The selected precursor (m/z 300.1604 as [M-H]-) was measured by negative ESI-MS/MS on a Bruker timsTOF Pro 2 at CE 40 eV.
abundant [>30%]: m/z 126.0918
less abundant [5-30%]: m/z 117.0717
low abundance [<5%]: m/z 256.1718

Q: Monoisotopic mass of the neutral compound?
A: 301.1678
Q: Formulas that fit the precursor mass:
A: C16H25F2NS (+0.3 ppm), C18H23NO3 (-0.4 ppm), C9H25FN5O3P (-0.8 ppm); 18 CHNOPSFCl formulas within 10 ppm
Q: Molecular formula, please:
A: C18H23NO3
Q: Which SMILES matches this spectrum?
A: CC1(C(=O)N2CCC(C(=O)O)(c3ccccc3)C2)CCCC1
